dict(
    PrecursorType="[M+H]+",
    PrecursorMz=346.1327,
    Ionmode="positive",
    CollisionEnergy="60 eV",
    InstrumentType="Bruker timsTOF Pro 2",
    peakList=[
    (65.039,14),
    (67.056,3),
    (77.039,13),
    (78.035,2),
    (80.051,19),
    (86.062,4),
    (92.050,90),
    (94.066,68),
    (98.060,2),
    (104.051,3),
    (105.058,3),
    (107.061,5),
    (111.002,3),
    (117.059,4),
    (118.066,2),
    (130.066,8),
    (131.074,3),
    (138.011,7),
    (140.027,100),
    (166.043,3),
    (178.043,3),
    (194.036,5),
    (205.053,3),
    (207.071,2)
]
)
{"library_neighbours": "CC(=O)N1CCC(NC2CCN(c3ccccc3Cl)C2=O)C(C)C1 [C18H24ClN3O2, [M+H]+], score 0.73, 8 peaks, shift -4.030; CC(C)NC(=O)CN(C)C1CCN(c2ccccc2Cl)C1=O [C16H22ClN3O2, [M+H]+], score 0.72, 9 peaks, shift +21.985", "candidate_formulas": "C17H25Cl2NO2 (-2.3 ppm), C18H20ClN3O2 (+3.0 ppm), C8H18ClF2N9O2 (+4.1 ppm); 64 CHNOPSFCl formulas within 10 ppm", "formula": "C18H20ClN3O2", "precursor_ion": "C18H21ClN3O2+", "fragments": "140.027 C7H7ClN+, 138.011 C7H5ClN+, 130.066 C9H8N+, 107.061 C6H7N2+, 94.066 C6H8N+, 92.050 C6H6N+, 80.051 C5H6N+, 77.039 C6H5+", "diagnostic_ions": "77.039 = phenyl", "smiles": "O=C1C(N(CCO)Cc2cccnc2)CCN1c1ccccc1Cl"}
